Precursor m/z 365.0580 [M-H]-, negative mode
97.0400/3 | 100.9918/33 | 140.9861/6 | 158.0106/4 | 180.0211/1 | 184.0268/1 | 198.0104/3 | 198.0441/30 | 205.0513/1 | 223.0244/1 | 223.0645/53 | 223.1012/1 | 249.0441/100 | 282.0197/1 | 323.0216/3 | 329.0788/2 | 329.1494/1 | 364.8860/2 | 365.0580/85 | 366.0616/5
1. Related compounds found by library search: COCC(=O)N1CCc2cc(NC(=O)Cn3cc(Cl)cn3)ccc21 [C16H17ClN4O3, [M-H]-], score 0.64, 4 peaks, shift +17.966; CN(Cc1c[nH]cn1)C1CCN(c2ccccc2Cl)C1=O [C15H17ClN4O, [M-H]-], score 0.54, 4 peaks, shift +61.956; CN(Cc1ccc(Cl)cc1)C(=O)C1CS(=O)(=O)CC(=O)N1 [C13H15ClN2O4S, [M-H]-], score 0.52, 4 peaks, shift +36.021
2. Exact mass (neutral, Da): 366.0650
3. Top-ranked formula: C16H16Cl2N4O2
4. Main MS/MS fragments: 249.0441 C12H10ClN2O2-, 223.0645 C11H12ClN2O-, 198.0441 C8H9ClN3O-, 140.9861 C5H2ClN2O-, 100.9918 C3H2ClN2-
5. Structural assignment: O=C(Cn1cc(Cl)cn1)N1CCN(Cc2ccc(Cl)cc2)C(=O)C1
6. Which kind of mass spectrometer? Bruker timsTOF Pro 2
7. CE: 20 eV
8. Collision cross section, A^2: 185.4
